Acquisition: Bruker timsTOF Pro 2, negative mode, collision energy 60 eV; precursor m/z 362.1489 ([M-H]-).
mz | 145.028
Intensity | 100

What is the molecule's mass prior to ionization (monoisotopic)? 363.1558. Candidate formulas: C19H20F3N3O (+0.9 ppm), C14H18FN9O2 (-1.6 ppm), C9H24ClF2N9S (+8.2 ppm), C10H24ClF2N7O3 (-9.8 ppm); 67 CHNOPSFCl formulas within 10 ppm. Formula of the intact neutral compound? C19H20F3N3O. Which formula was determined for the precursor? C19H19F3N3O-. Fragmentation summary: 145.028 C7H4F3-. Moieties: amide; tertiary amine; benzene ring; pyridine; piperidine; trifluoromethyl. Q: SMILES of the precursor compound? O=C(NC1CCN(Cc2ccccn2)CC1)c1cccc(C(F)(F)F)c1.
